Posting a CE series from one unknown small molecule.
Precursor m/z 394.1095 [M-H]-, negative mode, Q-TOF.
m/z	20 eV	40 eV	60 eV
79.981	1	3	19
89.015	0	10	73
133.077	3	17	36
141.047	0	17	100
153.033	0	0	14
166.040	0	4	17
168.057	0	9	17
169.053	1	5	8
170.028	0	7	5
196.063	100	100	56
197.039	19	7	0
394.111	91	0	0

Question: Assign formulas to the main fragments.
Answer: 197.039 C8H9N2O2S-, 196.063 C10H6N5-, 79.981 H2NO2S-
Question: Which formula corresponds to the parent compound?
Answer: C18H17N7O2S
Question: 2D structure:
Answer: Cc1cc(CNc2ccc3nnc(-c4ccccn4)n3n2)ccc1S(N)(=O)=O
Question: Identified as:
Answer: 2-methyl-4-({[3-(pyridin-2-yl)-[1,2,4]triazolo[4,3-b]pyridazin-6-yl]amino}methyl)benzene-1-sulfonamide
